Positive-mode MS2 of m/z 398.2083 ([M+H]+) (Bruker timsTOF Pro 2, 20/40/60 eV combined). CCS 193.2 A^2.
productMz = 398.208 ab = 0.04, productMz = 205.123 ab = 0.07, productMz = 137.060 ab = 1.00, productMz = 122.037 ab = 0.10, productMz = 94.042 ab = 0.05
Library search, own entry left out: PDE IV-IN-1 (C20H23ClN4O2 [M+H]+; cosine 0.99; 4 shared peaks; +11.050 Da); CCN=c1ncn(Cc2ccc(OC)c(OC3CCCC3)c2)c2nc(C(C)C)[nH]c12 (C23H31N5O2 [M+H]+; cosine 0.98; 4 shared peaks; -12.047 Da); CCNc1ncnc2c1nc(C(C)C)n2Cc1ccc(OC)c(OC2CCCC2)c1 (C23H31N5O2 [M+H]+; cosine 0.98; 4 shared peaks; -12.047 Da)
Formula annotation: C22H27N3O4
What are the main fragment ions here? 205.123 C13H17O2+; 137.060 C8H9O2+
Putative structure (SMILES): COc1cc(CNC(=O)c2ncoc2C2C3CNC2C3)ccc1OC1CCCC1
